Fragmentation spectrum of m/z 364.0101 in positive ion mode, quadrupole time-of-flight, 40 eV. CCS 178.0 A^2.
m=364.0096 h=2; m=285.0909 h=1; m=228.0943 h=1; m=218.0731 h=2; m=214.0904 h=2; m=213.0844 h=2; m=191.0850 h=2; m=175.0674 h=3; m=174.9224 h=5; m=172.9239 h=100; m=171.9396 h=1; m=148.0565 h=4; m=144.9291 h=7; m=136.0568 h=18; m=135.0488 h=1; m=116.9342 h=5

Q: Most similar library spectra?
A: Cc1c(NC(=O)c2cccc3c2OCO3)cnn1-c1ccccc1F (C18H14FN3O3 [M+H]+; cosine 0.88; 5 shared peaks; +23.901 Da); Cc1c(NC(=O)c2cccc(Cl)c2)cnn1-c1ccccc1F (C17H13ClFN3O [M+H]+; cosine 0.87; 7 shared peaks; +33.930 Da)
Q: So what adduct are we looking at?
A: [M+H]+
Q: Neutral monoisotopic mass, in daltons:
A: 363.0019
Q: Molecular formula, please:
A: C15H11BrFN3O2
Q: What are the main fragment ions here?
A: 175.0674 C10H8FN2+, 172.9239 C5H2BrO2+, 116.9342 C3H2Br+
Q: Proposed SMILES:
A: Cc1c(NC(=O)c2coc(Br)c2)cnn1-c1ccccc1F
